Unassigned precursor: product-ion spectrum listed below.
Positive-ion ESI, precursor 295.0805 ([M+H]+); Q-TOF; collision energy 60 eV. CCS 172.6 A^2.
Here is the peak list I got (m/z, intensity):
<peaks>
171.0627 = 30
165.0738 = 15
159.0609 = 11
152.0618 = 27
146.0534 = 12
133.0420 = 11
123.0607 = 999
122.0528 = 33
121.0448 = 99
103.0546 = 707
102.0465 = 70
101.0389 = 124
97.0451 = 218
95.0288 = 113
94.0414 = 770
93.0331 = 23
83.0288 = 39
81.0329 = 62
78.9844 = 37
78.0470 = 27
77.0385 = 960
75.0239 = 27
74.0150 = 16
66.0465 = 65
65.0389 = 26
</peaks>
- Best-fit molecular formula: C15H15FO3S
- Inferred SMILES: Cc1ccc(F)cc1COc1ccc(S(C)(=O)=O)cc1
- Annotated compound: 4-fluoro-2-[(4-methanesulfonylphenoxy)methyl]-1-methylbenzene
